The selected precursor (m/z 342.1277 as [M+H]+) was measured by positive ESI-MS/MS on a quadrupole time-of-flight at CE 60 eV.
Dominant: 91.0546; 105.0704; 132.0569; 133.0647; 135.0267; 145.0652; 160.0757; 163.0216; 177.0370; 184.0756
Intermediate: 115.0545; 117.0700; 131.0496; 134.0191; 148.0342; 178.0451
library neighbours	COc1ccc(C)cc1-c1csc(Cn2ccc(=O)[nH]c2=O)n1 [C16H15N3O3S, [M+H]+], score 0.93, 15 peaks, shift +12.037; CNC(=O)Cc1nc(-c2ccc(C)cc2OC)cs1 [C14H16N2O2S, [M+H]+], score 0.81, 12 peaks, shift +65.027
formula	C18H19N3O2S
rdbe	11
smiles	COc1ccc(C)cc1-c1csc(Cn2c(C)cc(C)nc2=O)n1
